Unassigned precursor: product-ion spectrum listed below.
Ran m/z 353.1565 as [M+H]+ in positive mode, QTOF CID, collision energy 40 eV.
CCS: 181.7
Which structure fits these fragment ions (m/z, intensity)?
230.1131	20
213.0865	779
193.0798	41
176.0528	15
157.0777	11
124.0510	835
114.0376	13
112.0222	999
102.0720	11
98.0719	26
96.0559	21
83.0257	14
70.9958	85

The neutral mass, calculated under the [M+H]+ assumption, is 353.1565 - 1.0073 = 352.1492 Da.
Even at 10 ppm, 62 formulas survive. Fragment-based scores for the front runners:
C12H22F2N6O2S -0.2 ppm, 99%
C15H21FN6OS +3.0 ppm, 100%
C14H23ClF2N4O2 +4.2 ppm, 100%
C13H23F2N4O3P +4.7 ppm, 100%
On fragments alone C15H21FN6OS and C14H23ClF2N4O2 are a draw. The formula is C15H21FN6OS (+3.0 ppm, RDBE 8).
Observed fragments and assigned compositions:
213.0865 C10H14FN2S+, loss of C5H8N4O
193.0798 C10H13N2S+, loss of C5H9FN4O
124.0510 C5H6N3O+, loss of C10H16FN3S
Substructures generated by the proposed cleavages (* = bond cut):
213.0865 *CC1CC(F)CN1Cc1csc(C)n1
193.0798 *CC1CC(*)CN1Cc1csc(C)n1
124.0510 *C(=O)Nc1ccnn1C
Record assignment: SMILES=Cc1nc(CN2CC(F)CC2CNC(=O)Nc2ccnn2C)cs1; formula=C15H21FN6OS
